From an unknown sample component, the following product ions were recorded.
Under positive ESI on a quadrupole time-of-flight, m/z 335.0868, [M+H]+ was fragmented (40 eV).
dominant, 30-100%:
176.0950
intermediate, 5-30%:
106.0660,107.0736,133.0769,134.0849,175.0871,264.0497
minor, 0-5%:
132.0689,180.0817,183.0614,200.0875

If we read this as [M+H]+, the neutral should be 335.0868 - 1.0073 = 334.0795 Da.
Of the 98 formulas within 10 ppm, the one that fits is C16H15FN2O3S (+2.3 ppm, RDBE 10).
Main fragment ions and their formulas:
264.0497 C13H11FNO2S+, loss of C3H5NO
175.0871 C10H11N2O+, loss of C6H5FO2S
Best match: CC(=O)N1Cc2ccc(NS(=O)(=O)c3ccc(F)cc3)cc2C1 [C16H15FN2O3S]
